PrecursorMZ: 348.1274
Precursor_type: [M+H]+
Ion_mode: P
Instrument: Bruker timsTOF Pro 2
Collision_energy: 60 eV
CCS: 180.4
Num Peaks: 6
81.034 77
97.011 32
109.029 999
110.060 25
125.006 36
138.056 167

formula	C18H21NO4S
name	3-[(benzenesulfonyl)methyl]-N-cyclopentyl-N-methylfuran-2-carboxamide
smiles	S(=O)(=O)(Cc1ccoc1C(=O)N(C)C1CCCC1)c1ccccc1
